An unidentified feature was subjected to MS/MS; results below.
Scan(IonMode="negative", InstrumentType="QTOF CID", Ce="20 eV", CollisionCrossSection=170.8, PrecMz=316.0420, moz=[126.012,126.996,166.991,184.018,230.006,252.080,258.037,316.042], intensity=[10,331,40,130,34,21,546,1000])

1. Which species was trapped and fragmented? [M-H]-
2. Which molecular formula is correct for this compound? C13H16ClNO4S
3. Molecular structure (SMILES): O=C(COc1ccc(Cl)cc1)NC1CCS(=O)(=O)CC1
